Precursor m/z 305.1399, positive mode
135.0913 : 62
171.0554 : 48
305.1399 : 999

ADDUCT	[M+H]+
NEUTRAL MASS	304.1324
FORMULA	C18H16N4O
FRAGMENTS	171.0554 C10H7N2O+, 135.0913 C8H11N2+
GROUPS	amide; benzene ring; pyridine; pyrimidine
SMILES	O=C(Nc1cccc2ncccc12)c1ncnc2c1CCCC2
INSTRUMENT	Orbitrap ID-X
COLLISION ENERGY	20% (normalized)
